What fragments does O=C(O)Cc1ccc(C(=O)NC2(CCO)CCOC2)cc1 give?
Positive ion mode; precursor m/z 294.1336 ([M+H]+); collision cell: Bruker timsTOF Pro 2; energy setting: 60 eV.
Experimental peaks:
77.039 100
79.055 76
89.039 94
91.055 59
107.050 21
135.044 23
163.039 34
163.051 9
CCS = 170.8
